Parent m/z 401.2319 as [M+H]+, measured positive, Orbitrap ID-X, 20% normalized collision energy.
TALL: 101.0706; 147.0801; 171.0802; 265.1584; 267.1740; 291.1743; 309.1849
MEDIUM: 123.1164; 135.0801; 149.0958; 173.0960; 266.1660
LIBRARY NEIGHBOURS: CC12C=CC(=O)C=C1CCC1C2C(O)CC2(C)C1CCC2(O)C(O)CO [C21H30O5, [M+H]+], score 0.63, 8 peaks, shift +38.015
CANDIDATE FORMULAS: C24H32O5 (-0.9 ppm), C19H33ClN4O3 (+1.3 ppm), C16H34ClFN4O4 (-1.6 ppm); 33 CHNOPSFCl formulas within 5 ppm
FORMULA: C24H32O5
PRECURSOR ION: C24H33O5+
RDBE: 9
CLASS: Pregnane steroids
NAME: deprodone propionate
SMILES: CCC(=O)OC1(C(C)=O)CCC2C3CCC4=CC(=O)C=CC4(C)C3C(O)CC21C
